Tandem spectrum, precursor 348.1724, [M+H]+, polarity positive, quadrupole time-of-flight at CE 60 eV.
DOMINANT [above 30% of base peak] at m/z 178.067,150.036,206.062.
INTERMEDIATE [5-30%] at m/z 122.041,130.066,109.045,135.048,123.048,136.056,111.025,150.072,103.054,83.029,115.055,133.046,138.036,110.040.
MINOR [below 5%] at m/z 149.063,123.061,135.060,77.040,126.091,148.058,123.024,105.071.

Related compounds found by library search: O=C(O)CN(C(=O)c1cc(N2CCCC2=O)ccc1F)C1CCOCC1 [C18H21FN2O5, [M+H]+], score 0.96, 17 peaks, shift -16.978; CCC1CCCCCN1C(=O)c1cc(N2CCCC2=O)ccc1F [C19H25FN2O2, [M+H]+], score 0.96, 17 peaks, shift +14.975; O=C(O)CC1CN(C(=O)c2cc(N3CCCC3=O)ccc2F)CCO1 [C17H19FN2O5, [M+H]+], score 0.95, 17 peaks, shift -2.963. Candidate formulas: C18H22FN3O3 (+1.7 ppm), C9H27FN7O2PS (-5.0 ppm), C26H21N (-6.6 ppm), C15H26FN3O3S (-8.0 ppm), C11H27FN3O6P (+8.6 ppm); 52 CHNOPSFCl formulas within 10 ppm. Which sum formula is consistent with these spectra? C18H22FN3O3. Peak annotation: 206.062 C11H9FNO2+, 178.067 C10H9FNO+, 150.036 C8H5FNO+, 130.066 C9H8N+, 122.041 C7H5FN+. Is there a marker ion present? 109.045 = fluorobenzyl. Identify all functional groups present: amide, lactam, tertiary amine, benzene ring, morpholine, pyrrolidine, aryl fluoride. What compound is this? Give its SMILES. N1(C)CCOC2CN(C(=O)c3cc(N4CCCC4=O)ccc3F)CC21.
